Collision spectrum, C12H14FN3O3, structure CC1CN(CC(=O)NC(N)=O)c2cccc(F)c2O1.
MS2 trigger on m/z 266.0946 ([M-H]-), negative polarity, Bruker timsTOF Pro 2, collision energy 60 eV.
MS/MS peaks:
(88.0191, 0.106)(C6H2N-) (91.0186, 0.221)(C6H3O-)
(111.0251, 0.887)(C6H4FO-) (116.0138, 0.154)(C7H2NO-)
(125.0279, 1.000)(C6H4FNO-) (126.0353, 0.230)(C9H4N-)
(136.0200, 0.856)(C7H3FNO-) (138.0354, 0.384)
Collision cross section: 160.6
